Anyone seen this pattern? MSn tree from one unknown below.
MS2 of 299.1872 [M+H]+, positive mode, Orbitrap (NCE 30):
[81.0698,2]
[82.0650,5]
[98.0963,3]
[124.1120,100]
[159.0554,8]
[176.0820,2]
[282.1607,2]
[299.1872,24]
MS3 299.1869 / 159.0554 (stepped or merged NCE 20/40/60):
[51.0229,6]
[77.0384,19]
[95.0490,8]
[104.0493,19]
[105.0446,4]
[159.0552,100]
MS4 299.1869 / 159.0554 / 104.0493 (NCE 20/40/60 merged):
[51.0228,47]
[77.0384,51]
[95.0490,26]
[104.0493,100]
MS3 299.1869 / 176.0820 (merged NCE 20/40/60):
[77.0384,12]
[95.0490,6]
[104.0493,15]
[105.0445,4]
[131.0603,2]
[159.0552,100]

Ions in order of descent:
C17H23N4O+, minus C8H16N2 gives C9H7N2O+, minus C2HNO gives C7H6N+
C17H23N4O+, minus C8H13N gives C9H10N3O+
Based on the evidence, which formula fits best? C17H22N4O. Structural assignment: Cn1nc(C(=O)NC2CC3CCCC(C2)N3)c2ccccc21.
